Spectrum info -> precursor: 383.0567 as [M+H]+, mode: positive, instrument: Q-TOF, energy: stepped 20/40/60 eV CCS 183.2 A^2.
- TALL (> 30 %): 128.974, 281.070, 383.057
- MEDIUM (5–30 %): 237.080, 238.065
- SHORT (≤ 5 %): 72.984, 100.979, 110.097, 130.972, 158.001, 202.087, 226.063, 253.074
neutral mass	382.0487
candidate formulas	C16H7F5N4O2 (+1.3 ppm), C17H16Cl2N2O4 (+1.9 ppm), C10H9F3N6O7 (+2.5 ppm), C10H17F3N2O6S2 (+3.7 ppm), C14H7FN10OS (-3.9 ppm); 202 CHNOPSFCl formulas within 10 ppm
formula	C17H16Cl2N2O4
precursor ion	C17H17Cl2N2O4+
groups	amide, piperidine, pyrrolidine, furan, aryl chloride
smiles	O=C(c1ccc(Cl)o1)N1CC2CCCN(C(=O)c3ccc(Cl)o3)C2C1
